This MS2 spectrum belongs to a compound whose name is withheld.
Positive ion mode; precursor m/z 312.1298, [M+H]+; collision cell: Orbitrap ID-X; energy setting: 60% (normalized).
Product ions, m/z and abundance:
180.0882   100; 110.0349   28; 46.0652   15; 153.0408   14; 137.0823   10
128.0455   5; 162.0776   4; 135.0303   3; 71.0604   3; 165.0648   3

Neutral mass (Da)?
311.1230
Which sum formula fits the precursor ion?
C12H18N5O5+
Dominant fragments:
180.0882 C7H10N5O+; 162.0776 C7H8N5+; 135.0303 C5H3N4O+; 46.0652 C2H8N+
m/z 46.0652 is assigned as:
C2H8N+
Which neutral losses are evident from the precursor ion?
C5H8O4 (an anhydropentose) to 180.0882
Which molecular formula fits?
C12H17N5O5
Ring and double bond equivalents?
7
Classification:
Purine nucleosides
NPClassifier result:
Carbohydrates; Nucleosides
Annotated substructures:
alcohol; aniline nitrogen; imidazole; pyrimidine
Canonical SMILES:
CN(C)c1nc(=O)c2ncn(C3OC(CO)C(O)C3O)c2[nH]1
What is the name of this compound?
N,N-Dimethylguanosine
